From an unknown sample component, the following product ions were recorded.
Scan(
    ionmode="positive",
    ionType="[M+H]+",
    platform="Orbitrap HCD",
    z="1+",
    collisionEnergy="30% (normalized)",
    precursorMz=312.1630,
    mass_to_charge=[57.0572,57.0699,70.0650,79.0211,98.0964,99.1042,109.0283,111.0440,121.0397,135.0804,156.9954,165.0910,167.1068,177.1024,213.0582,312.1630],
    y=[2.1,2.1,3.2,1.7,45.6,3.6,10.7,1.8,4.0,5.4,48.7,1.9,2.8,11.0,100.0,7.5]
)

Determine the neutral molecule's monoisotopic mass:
311.1555
Identify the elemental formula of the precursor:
C16H26NO3S+
For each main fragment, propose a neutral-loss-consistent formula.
213.0582 C10H13O3S+; 156.9954 C6H5O3S+; 135.0804 C9H11O+; 99.1042 C6H13N+; 98.0964 C6H12N+
The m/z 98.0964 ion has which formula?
C6H12N+
Which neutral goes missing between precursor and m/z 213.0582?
C6H13N
Which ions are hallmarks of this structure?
57.0699 = butyl cation
Formula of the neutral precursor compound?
C16H25NO3S
Degrees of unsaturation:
5
Groups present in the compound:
sulfonamide; benzene ring
Structure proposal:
CCCCOc1ccc(S(=O)(=O)N2CCCCCC2)cc1
Structure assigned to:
1-((4-butoxyphenyl)sulfonyl)azepane
